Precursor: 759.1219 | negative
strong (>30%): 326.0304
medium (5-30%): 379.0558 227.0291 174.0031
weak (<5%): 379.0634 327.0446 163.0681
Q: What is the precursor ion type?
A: [2M-H]-
Q: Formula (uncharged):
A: C17H14F2N2O4S
Q: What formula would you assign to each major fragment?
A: 326.0304 C14H10F2NO4S-, 227.0291 C9H8FN2O2S-, 174.0031 C6H5FNO2S-
Q: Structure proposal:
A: Cc1c(F)cc(C(=O)O)cc1S(=O)(=O)N(CCC#N)c1ccc(F)cc1
Q: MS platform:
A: Bruker timsTOF Pro 2
Q: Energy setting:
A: 40 eV
Q: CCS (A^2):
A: 256.4
